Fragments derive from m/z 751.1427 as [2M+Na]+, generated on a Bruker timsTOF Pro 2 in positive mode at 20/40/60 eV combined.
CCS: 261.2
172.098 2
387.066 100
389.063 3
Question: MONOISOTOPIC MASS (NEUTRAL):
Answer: 364.0761
Question: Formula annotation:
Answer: C16H17ClN4O2S
Question: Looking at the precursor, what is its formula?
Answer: C32H34Cl2N8NaO4S2+
